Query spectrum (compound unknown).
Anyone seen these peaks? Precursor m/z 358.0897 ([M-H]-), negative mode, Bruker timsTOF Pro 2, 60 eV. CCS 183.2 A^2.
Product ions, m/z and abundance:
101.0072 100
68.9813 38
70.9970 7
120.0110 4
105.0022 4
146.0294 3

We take [M-H]-, so the intact neutral weighs 358.0897 + 1.0073 = 359.0970 Da.
Taking C14H21N3O4S2 from the 98 candidates at 10 ppm (-1.0 ppm error, RDBE 6).
Peak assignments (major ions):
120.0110 C3H6NO2S-, loss of C11H14N2O2S
105.0022 C3H5O2S-, loss of C11H15N3O2S
68.9813 C3HS-, loss of C11H19N3O4S
Substructures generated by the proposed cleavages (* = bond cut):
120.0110 *N(*)S(=O)(=O)C1CC1
105.0022 *S(=O)(=O)C1CC1
Note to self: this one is COCc1ncsc1C(=O)NC1CCN(S(=O)(=O)C2CC2)CC1, C14H21N3O4S2.
